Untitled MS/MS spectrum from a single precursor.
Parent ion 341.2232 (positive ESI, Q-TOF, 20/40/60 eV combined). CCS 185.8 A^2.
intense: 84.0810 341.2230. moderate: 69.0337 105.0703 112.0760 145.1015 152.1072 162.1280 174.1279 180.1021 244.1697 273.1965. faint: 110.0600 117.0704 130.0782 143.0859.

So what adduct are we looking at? [M+H]+. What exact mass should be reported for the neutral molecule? 340.2151. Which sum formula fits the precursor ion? C21H29N2O2+. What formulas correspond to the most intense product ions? 273.1965 C17H25N2O+; 112.0760 C6H10NO+; 84.0810 C5H10N+. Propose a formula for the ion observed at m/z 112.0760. C6H10NO+. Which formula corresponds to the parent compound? C21H28N2O2. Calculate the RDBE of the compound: 9. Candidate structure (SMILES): Cc1ccccc1CC1CN(C(=O)C2CCCN(C(=O)C3CC3)C2)C1.
